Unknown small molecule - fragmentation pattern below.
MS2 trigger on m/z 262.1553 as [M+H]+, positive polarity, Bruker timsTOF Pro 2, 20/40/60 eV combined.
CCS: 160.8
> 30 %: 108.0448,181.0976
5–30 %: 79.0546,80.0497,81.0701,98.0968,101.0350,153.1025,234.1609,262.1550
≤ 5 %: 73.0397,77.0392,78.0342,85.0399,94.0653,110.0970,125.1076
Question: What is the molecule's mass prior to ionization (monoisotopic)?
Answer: 261.1477
Question: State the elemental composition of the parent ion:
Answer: C14H20N3O2+
Question: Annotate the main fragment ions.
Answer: 181.0976 C9H13N2O2+, 153.1025 C8H13N2O+, 108.0448 C6H6NO+, 101.0350 C3H5N2O2+, 98.0968 C6H12N+, 81.0701 C6H9+, 80.0497 C5H6N+, 79.0546 C6H7+
Question: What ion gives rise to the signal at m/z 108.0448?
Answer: C6H6NO+
Question: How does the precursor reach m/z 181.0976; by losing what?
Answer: C5H7N
Question: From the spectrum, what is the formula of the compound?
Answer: C14H19N3O2
Question: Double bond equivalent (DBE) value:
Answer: 7
Question: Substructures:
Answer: amide; lactam; piperazine
Question: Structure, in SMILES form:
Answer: Cn1cccc1C(=O)N1CC(=O)NC2CCCCC21
